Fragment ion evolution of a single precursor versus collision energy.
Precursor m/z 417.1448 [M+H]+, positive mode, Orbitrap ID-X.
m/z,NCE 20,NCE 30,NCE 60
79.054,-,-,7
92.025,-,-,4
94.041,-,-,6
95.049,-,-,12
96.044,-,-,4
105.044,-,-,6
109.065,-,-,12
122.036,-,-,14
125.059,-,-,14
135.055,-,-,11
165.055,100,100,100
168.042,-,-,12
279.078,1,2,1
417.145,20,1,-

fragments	165.055 C9H9O3+; 125.059 C7H9O2+; 122.036 C7H6O2+; 109.065 C7H9O+; 95.049 C6H7O+
formula	C24H20N2O5
class	Organic oxygen compounds / Organooxygen compounds
smiles	COc1ccc(OC)c(C(=O)c2oc3cc(NC(=O)c4ccccn4)ccc3c2C)c1
